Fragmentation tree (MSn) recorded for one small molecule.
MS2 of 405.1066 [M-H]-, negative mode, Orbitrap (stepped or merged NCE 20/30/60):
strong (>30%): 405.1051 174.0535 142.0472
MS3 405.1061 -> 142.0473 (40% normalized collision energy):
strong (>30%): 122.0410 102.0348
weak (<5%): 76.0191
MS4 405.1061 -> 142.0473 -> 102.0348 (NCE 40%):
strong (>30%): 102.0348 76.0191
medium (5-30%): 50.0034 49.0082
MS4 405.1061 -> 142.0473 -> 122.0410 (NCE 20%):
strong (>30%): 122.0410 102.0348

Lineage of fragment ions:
C20H16F3N2O4- -(C13H10FNO4)-> C7H6F2N- -(F2H2)-> C7H4N-
C20H16F3N2O4- -(C13H10FNO4)-> C7H6F2N- -(FH)-> C7H5FN-
- Composition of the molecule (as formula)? C20H17F3N2O4
- What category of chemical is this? Benzenoids > Benzene and substituted derivatives > Anilides
- Library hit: Tasquinimod
- Annotation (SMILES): COc1cccc2c1c(O)c(C(=O)N(C)c1ccc(C(F)(F)F)cc1)c(=O)n2C
